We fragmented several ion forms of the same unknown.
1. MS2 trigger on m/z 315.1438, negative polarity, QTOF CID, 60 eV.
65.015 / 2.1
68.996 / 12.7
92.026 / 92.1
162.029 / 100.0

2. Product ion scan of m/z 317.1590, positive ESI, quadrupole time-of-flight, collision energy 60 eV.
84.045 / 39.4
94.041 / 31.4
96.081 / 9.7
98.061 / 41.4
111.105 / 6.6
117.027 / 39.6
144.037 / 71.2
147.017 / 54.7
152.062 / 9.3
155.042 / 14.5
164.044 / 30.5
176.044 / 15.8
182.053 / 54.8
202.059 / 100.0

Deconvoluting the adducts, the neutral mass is 316.1511 from 315.1438 as [M-H]-, 316.1517 from 317.1590 as [M+H]+.
Q: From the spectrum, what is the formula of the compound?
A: C14H19F3N4O
Q: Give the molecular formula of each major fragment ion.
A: from the [M+H]+ precursor, 202.059 C8H7F3N3+; 182.053 C8H6F2N3+; 147.017 C5H2F3N2+; 144.037 C5H4F2N3+; 98.061 C5H8NO+
Q: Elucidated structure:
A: CC(C)(C)C1NC(=O)CCC1Nc1nccc(C(F)(F)F)n1
